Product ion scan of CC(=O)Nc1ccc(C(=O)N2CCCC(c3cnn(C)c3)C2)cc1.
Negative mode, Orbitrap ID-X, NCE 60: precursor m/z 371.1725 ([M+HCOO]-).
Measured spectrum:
strong (>30%): 44.9977 283.1555 [C16H19N4O-] 325.1661 [C18H21N4O2-]
medium (5-30%): 92.0499 [C6H6N-] 147.0556 [C8H7N2O-] 281.1398 [C16H17N4O-]
weak (<5%): 41.9980 [CNO-] 120.0448 [C7H6NO-] 134.0604 [C8H8NO-] 135.0557 [C7H7N2O-] 199.0867 [C12H11N2O-] 201.1023 [C12H13N2O-]
